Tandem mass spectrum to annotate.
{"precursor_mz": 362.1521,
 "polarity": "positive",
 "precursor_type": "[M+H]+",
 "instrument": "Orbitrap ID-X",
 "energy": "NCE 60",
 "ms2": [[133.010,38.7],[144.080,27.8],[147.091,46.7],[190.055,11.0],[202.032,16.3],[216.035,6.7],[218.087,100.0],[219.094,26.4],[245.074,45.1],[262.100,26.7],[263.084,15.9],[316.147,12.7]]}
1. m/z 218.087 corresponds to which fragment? C12H14N2S+
2. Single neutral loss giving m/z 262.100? C5H8O2
3. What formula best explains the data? C18H23N3O3S
4. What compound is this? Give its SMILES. CCCc1cc(-c2nc(CC(=O)NC(C(=O)O)C(C)C)cs2)ccn1
